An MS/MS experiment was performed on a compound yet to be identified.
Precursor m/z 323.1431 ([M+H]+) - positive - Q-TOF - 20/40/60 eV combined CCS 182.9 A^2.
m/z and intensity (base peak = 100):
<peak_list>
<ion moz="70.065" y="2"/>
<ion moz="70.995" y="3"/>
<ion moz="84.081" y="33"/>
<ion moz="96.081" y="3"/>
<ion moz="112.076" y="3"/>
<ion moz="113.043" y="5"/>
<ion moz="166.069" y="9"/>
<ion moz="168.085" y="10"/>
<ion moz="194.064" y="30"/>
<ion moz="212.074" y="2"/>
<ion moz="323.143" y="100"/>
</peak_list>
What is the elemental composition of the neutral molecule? C16H22N2O3S
Tentative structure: C1CCN(C(=O)COC(=O)c2sc(C3CCCC3)nc2C)C1
